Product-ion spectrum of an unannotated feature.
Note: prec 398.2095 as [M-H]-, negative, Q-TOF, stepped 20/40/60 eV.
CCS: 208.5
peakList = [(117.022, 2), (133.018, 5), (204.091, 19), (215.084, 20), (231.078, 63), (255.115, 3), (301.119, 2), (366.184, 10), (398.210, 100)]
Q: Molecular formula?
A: C22H29N3O4
Q: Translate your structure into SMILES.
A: COc1ccc(C(=O)N2CCCC2)cc1NC(=O)C1CC(=O)N(C2CCCC2)C1
